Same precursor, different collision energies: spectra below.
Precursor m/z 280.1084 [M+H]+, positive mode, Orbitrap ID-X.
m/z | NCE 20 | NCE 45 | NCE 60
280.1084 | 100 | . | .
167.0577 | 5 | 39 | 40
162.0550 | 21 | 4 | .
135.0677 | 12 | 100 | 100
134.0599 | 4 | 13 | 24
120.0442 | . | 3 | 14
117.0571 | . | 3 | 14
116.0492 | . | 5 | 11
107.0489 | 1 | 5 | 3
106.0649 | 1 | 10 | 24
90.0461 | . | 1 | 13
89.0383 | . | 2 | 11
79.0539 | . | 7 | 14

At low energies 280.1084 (C16H14N3O2+) dominates the spectrum; 135.0677 (C8H9NO+) does so at high energies.
FRAGMENTS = 135.0677 C8H9NO+, 134.0599 C8H8NO+, 120.0442 C7H6NO+, 117.0571 C8H7N+, 116.0492 C8H6N+, 106.0649 C7H8N+, 79.0539 C6H7+
FORMULA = C16H13N3O2
SMILES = O=c1cc(-c2nc(-c3ccccc3)no2)cc(C2CC2)[nH]1
